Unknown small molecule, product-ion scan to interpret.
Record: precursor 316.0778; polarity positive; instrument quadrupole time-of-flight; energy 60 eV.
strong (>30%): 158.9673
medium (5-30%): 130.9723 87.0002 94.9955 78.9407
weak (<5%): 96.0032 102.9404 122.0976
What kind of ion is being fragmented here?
[M+H]+
Fragment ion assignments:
158.9673 C6H4ClOS+; 130.9723 C5H4ClS+; 94.9955 C5H3S+
Give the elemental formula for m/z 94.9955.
C5H3S+
Loss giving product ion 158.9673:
C8H15NO2
Which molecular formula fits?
C14H18ClNO3S
What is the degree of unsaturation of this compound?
6
Write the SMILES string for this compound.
Cc1csc(C(=O)N2CCCCC2CCC(=O)O)c1Cl
Molecule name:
3-[1-(3-chloro-4-methylthiophene-2-carbonyl)piperidin-2-yl]propanoic acid
